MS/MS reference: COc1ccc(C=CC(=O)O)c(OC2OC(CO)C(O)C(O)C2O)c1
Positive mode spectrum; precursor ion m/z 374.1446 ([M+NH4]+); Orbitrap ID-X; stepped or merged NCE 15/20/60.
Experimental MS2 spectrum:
118.0411/5 | 121.0646/26 | 125.0595/3 | 133.0646/18 | 149.0596/3 | 153.0546/16 | 177.0550/26 | 195.0655/100
